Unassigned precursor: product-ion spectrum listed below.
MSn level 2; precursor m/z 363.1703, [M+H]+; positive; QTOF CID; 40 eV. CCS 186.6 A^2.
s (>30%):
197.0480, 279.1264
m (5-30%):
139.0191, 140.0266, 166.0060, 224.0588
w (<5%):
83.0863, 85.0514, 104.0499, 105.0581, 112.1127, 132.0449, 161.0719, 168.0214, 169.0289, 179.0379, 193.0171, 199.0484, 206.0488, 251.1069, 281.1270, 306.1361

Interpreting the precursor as [M+H]+ gives M = 363.1703 - 1.0073, i.e. 362.1630 Da.
Accurate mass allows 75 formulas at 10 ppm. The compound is C17H23ClN6O (+2.3 ppm, 9 rings plus double bonds).
Assign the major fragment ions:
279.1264 C15H20ClN2O+, loss of C2H4N4
197.0480 C9H10ClN2O+, loss of C8H14N4
193.0171 C9H6ClN2O+, loss of C8H18N4
166.0060 C8H5ClNO+, loss of C9H19N5
140.0266 C7H7ClN+, loss of C10H17N5O
Structural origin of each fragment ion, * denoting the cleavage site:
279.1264 *CNc1ccc(C(=O)N(C)C2CCCCC2)c(Cl)c1
197.0480 *CNc1ccc(C(=O)N(*)C)c(Cl)c1
193.0171 *CNc1ccc(C(=O)N(*)C)c(Cl)c1
140.0266 *CNc1ccc(*)c(Cl)c1
Spectrum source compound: CN(C(=O)c1ccc(NCc2nnnn2C)cc1Cl)C1CCCCC1, C17H23ClN6O.
